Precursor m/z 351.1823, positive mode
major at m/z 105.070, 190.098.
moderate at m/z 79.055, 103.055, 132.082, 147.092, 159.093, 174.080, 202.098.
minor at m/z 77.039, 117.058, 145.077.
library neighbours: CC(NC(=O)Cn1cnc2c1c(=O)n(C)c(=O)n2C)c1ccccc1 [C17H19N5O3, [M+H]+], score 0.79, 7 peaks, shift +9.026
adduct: [M+H]+
candidate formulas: C11H24FN8O2P (+1.8 ppm), C20H22N4O2 (+2.1 ppm), C11H25F3N4O5 (-7.7 ppm), C14H26F4O5 (+9.7 ppm); 47 CHNOPSFCl formulas within 10 ppm
formula: C20H22N4O2
precursor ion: C20H23N4O2+
fragments: 202.098 C11H12N3O+, 190.098 C10H12N3O+, 132.082 C9H10N+, 105.070 C8H9+, 103.055 C8H7+, 79.055 C6H7+, 77.039 C6H5+
diagnostic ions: 77.039 = phenyl
smiles: Cc1ccc(C)c(-n2cnc(=O)n2CC(=O)NC(C)c2ccccc2)c1
instrument: Bruker timsTOF Pro 2
collision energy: 40 eV
ccs: 195.2
